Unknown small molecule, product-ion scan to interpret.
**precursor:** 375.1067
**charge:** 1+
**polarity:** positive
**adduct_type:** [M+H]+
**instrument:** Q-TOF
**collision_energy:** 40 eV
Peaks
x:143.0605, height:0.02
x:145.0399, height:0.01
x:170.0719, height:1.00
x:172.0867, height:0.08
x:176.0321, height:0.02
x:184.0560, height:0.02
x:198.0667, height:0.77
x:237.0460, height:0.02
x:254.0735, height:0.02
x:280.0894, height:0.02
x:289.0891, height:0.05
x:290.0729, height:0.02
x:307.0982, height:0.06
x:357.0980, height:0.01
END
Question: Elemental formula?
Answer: C18H13F3N4O2
Question: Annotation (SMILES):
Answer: O=C(Nc1cc(F)cc(OC(F)F)c1)c1cccc(Nc2ncccn2)c1
